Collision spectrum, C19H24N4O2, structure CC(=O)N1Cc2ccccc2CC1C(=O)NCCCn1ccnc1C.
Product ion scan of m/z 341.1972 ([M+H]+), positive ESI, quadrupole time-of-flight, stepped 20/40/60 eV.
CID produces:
strong (>30%): 132.082 [C9H10N+] 259.144 [C15H19N2O2+] 341.197 [C19H25N4O2+]
medium (5-30%): 86.061 [C4H8NO+] 130.066 [C9H8N+] 174.093 [C11H12NO+]
weak (<5%): 115.055 [C9H7+] 117.058 [C8H7N+]
Collision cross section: 177.4
